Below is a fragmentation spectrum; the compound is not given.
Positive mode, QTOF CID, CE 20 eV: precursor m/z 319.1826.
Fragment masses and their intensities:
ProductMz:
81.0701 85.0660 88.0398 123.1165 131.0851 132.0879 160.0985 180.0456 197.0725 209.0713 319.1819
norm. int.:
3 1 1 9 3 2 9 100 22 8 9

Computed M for [M+H-H2O]+: 319.1826 + 17.0033 = 336.1859
Against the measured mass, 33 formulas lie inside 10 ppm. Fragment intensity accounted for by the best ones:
C18H25FN2O3 +2.9 ppm, 100%
C12H26FN6O2P +5.9 ppm, 99%
C21H24N2O2 +6.3 ppm, 98%
C11H22F2N8O2 +7.5 ppm, 99%
Looks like C18H25FN2O3 is the answer: fragments fit, +2.9 ppm, RDBE 7.
Taking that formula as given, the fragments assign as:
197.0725 C9H10FN2O2+, loss of C9H14
180.0456 C9H7FNO2+, loss of C9H17N
123.1165 C9H15+, loss of C9H9FN2O2
81.0701 C6H9+, loss of C12H15FN2O2
For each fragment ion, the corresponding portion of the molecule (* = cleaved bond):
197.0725 *NC(=O)c1cc(NC(C)=O)ccc1F
180.0456 *C(=O)c1cc(NC(C)=O)ccc1F
123.1165 *CC(*)(C)C1CCCCC1
81.0701 *C1CCCCC1
Hence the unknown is CC(=O)Nc1ccc(F)c(C(=O)NCC(C)(O)C2CCCCC2)c1, corresponding to C18H25FN2O3.
